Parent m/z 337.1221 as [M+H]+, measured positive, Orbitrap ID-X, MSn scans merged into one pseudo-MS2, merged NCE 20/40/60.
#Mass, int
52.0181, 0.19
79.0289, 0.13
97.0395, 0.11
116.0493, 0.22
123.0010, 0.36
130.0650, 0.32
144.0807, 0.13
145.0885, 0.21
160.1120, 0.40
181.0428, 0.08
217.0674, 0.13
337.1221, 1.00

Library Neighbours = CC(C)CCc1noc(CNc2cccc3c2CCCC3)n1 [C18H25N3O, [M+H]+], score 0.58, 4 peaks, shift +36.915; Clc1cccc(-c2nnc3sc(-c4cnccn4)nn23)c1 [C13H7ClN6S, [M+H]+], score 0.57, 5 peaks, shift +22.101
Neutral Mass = 336.1157
Formula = C17H16N6S
Fragments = 79.0289 C4H3N2+
Smiles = CC(C)(C)c1ccc(-c2nnc3sc(-c4cnccn4)nn23)cc1
